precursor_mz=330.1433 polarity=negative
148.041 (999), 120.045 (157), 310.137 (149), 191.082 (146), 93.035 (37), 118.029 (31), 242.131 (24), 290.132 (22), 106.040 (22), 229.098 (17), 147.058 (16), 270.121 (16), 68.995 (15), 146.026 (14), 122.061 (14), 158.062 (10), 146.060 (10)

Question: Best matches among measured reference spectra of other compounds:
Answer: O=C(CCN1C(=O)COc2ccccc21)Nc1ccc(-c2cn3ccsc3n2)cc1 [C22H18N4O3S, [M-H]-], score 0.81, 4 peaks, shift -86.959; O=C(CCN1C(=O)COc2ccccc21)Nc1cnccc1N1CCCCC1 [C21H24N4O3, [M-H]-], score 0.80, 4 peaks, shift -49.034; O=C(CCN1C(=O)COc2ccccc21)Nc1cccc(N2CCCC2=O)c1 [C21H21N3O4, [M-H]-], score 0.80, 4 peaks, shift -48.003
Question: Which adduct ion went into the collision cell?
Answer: [M-H]-
Question: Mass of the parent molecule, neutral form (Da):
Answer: 331.1508
Question: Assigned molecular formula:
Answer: C15H20F3N3O2
Question: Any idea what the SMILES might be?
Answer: O=C(NCc1cccc(O)c1)N1CCCN(CC(F)(F)F)CC1
Question: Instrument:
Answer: Bruker timsTOF Pro 2
Question: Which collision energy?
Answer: 40 eV
Question: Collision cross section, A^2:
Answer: 169.8
